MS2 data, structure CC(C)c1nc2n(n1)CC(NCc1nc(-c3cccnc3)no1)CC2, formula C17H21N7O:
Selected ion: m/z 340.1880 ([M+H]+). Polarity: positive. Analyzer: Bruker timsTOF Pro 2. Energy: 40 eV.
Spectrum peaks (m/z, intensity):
120.0561 100 C6H6N3+
164.1188 67 C9H14N3+
193.1456 48 C10H17N4+
138.1029 12 C7H12N3+
122.0720 5 C6H8N3+
68.0496 5 C4H6N+
97.0758 3
112.0871 3 C5H10N3+
166.1336 3 C9H16N3+
340.1876 3 C17H22N7O+
93.0445 3 C5H5N2+
150.1027 3 C8H12N3+
CCS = 179.4
